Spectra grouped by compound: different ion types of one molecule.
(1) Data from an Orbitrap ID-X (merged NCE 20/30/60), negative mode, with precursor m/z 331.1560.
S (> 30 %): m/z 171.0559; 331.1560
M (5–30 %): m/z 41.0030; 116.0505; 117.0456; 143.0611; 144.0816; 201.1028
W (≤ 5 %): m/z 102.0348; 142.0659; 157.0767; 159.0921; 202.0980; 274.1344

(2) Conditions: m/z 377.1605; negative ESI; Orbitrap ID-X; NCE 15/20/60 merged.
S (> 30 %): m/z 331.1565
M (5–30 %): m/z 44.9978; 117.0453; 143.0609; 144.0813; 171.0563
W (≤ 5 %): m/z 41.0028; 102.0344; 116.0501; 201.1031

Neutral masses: 332.1633 from 331.1560 as [M-H]-, 332.1623 from 377.1605 as [M+HCOO]-.
Q: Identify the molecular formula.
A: C20H20N4O
Q: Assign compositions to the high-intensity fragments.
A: from the [M+HCOO]- precursor, 331.1565 C20H19N4O-; 171.0563 C10H7N2O-; 144.0813 C10H10N-; 143.0609 C9H7N2-; 117.0453 C7H5N2-
Q: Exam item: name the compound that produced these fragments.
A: N-[1-(3-cyanophenyl)ethyl]-3-(1H-indazol-3-yl)-N-methylpropanamide
Q: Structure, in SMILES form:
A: CC(c1cccc(C#N)c1)N(C)C(=O)CCc1[nH]nc2ccccc12
